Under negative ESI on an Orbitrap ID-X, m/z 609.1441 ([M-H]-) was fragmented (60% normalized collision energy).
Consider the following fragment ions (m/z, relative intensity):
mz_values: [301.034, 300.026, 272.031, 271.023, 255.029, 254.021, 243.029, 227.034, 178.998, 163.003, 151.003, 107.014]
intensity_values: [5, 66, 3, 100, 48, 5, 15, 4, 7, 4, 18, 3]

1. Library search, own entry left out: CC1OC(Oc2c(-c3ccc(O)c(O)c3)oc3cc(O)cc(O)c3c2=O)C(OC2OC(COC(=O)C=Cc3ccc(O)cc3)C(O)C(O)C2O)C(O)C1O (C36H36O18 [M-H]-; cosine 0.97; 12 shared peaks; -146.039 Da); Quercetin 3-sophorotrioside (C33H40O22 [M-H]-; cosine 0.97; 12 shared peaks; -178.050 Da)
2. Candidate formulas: C19H34Cl2F5N4O6P (+0.1 ppm), C22H32FN4O11PS (+0.6 ppm), C27H30O16 (-3.3 ppm); 508 CHNOPSFCl formulas within 5 ppm
3. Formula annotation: C27H30O16
4. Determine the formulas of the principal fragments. 301.034 C15H9O7-; 300.026 C15H8O7-; 271.023 C14H7O6-; 255.029 C14H7O5-; 254.021 C14H6O5-; 163.003 C8H3O4-; 151.003 C7H3O4-; 107.014 C6H3O2-
5. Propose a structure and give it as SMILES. C1(O)C(Oc2c(-c3ccc(O)c(O)c3)oc3cc(O)cc(O)c3c2=O)OC(COC2OC(C)C(O)C(O)C2O)C(O)C1O
6. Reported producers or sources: Hypericum perforatum, Styphnolobium japonicum, Vitis vinifera, among others
